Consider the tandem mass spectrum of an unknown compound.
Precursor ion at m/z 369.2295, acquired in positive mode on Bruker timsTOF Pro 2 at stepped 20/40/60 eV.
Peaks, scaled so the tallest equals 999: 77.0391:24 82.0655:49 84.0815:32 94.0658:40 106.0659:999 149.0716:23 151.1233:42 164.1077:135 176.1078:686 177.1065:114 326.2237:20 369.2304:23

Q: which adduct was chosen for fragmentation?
[M+H]+
What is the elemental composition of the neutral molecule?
C21H28N4O2
What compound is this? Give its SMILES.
c1cccn1C1CCN(C(=O)NCc2ccc(NC(=O)C(C)C)cc2)CC1
Name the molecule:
N-{[4-(2-methylpropanamido)phenyl]methyl}-4-(1H-pyrrol-1-yl)piperidine-1-carboxamide
